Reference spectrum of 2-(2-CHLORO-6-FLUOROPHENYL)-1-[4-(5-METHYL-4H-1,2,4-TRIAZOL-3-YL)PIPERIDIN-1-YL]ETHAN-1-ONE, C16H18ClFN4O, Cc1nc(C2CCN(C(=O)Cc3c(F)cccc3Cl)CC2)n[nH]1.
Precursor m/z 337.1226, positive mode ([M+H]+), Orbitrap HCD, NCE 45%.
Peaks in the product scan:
abundant: 143.0055 [C7H5ClF+],167.1288 [C8H15N4+]
less abundant: 150.1021 [C8H12N3+],165.1131 [C8H13N4+]
low abundance: 82.0647 [C5H8N+],124.0865 [C6H10N3+]
